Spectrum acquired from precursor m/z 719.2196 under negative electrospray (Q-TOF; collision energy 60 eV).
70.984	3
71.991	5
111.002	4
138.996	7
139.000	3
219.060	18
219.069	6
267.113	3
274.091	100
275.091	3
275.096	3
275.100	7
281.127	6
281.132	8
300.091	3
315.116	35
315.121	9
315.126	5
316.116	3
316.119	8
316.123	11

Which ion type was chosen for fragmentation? [2M-H]-. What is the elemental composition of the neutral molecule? C18H20N2O4S. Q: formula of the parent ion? C36H39N4O8S2-. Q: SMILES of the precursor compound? COc1cccc(C2(C(=O)NCc3nc(C(=O)O)cs3)CCCC2)c1.
